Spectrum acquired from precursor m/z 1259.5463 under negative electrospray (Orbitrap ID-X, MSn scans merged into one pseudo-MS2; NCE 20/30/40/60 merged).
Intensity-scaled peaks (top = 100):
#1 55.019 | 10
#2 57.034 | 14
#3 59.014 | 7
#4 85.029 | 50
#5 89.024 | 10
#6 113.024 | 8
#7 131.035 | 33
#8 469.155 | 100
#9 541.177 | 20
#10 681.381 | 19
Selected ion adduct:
[M+Cl]-
Formula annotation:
C57H92O28
Compound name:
Platycodin D
What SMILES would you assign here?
C12(C)CC(O)C(OC3OC(CO)C(O)C(O)C3O)C(CO)(CO)C1CCC1(C)C2CC=C2C3CC(C)(C)CCC3(C(=O)OC3OCC(O)C(O)C3OC3OC(C)C(OC4OCC(O)C(OC5OCC(O)(CO)C5O)C4O)C(O)C3O)C(O)CC21C
Source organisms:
Platycodon grandiflorus
